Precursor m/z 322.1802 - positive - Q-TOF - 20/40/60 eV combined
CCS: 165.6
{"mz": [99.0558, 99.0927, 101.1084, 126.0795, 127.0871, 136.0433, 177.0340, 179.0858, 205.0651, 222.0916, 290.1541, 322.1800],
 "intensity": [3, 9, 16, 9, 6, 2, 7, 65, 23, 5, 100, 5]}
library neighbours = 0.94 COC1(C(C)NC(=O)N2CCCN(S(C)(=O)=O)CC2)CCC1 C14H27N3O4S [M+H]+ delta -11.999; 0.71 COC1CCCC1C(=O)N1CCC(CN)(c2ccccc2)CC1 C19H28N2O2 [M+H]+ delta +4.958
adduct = [M+H]+
formula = C13H27N3O4S
fragments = 290.1541 C12H24N3O3S+, 222.0916 C7H16N3O3S+, 205.0651 C7H13N2O3S+, 179.0858 C6H15N2O2S+, 127.0871 C6H11N2O+, 126.0795 C6H10N2O+, 101.1084 C5H13N2+, 99.0927 C5H11N2+
neutral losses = CH4O (methanol) to 290.1541
groups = methoxy; sulfonamide; urea
smiles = CCC(C)(CNC(=O)N1CCCN(S(C)(=O)=O)CC1)OC
name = 4-methanesulfonyl-N-(2-methoxy-2-methylbutyl)-1,4-diazepane-1-carboxamide
